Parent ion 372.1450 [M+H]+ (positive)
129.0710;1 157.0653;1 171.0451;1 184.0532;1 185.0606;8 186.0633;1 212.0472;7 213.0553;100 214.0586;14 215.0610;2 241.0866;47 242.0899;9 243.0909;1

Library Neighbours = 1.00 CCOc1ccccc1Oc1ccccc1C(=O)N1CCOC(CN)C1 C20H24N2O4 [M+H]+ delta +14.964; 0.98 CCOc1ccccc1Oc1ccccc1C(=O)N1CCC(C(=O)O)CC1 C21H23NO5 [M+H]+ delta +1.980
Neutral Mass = 371.1369
Candidate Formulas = C21H25NOS2 (-0.1 ppm), C20H21NO6 (+2.3 ppm), C15H28Cl2FN3S (+3.3 ppm), C10H22ClF4N5O3 (+8.1 ppm); 81 CHNOPSFCl formulas within 10 ppm
Formula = C20H21NO6
Fragments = 241.0866 C15H13O3+; 213.0553 C13H9O3+; 185.0606 C12H9O2+
Smiles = CCOc1ccccc1Oc1ccccc1C(=O)N1CCOC(C(=O)O)C1
Instrument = Bruker timsTOF Pro 2
Collision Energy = 40 eV
Ccs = 182.4
